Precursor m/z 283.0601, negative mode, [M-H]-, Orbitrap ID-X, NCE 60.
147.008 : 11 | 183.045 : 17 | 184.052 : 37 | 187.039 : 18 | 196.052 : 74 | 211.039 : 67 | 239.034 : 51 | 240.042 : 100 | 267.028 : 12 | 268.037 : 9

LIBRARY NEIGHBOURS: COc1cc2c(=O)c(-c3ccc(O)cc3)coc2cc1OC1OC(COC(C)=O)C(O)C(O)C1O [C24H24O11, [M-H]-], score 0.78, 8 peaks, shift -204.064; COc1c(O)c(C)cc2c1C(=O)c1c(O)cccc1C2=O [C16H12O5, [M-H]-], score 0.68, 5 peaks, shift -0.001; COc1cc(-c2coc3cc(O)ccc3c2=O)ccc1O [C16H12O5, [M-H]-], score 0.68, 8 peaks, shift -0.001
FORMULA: C16H12O5
PRECURSOR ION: C16H11O5-
RDBE: 11
NP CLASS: Shikimates and Phenylpropanoids / Isoflavonoids
GROUPS: phenol, methoxy, benzene ring
SMILES: COc1cc2c(=O)c(-c3ccc(O)cc3)coc2cc1O
NAME: Glycitein
REPORTED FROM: Pueraria montana, Glycine max, Trifolium pratense
